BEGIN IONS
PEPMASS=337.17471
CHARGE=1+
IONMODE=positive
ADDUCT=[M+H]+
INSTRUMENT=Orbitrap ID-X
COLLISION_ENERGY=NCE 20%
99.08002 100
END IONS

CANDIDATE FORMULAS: C11H25N6O4P (-0.2 ppm), C18H25FN2OS (+0.8 ppm), C17H27ClF2O2 (+2.0 ppm), C17H24N2O5 (-3.2 ppm), C15H23F3N2O3 (+4.0 ppm); 19 CHNOPSFCl formulas within 5 ppm
FORMULA: C17H24N2O5
FRAGMENTS: 99.08002 C6H11O+
SMILES: O(C)C(=O)CCCNC(=O)c1ccc(OCC2CCOCC2)nc1
